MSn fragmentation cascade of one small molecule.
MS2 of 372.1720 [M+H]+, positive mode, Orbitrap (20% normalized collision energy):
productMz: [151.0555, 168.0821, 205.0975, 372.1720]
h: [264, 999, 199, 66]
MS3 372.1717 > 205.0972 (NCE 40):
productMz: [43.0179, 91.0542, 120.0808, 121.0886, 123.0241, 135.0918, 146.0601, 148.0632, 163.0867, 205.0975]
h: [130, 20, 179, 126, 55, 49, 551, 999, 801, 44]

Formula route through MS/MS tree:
C20H23FN3O3+ -(C9H10FNO)-> C11H13N2O2+
Elemental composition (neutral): C20H22FN3O3. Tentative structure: CC(=O)Nc1c(C)cc(NC(=O)NC2COc3ccc(F)cc3C2)cc1C.
